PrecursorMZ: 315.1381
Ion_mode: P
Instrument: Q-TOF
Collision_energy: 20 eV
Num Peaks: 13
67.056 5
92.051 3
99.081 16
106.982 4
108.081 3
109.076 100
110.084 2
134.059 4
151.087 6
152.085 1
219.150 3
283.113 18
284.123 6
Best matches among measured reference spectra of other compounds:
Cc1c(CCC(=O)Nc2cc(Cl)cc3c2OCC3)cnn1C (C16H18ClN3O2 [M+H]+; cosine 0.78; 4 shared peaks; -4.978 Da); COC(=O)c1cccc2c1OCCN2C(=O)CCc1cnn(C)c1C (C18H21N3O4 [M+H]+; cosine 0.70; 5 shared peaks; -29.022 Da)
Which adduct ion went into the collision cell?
[M+H]+
If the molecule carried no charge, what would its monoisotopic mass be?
314.1300
Chemical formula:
C14H22N2O4S
In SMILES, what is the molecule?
COC1(c2noc(CS(=O)(=O)C3CCCC3)n2)CCCC1
